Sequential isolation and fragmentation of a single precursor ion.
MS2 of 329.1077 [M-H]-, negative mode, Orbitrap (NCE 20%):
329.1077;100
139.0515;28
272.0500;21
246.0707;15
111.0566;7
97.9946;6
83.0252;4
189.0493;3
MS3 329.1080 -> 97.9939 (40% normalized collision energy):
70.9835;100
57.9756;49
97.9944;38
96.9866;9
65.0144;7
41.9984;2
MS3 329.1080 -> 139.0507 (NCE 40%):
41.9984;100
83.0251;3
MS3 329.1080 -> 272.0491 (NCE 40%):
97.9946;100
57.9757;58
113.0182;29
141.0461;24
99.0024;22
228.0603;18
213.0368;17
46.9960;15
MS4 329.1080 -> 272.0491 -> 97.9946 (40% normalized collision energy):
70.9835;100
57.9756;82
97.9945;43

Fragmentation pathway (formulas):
C16H17N4O2S- -(C13H15N2O2)-> C3H2N2S-
C16H17N4O2S- -(C10H10N2S)-> C6H7N2O2-
C16H17N4O2S- -(C3H7N)-> C13H10N3O2S- -(C10H8NO2)-> C3H2N2S-
{"formula": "C16H18N4O2S", "smiles": "C=CCNC(=O)CNC(=O)c1cccc(-n2ccnc2SC)c1"}
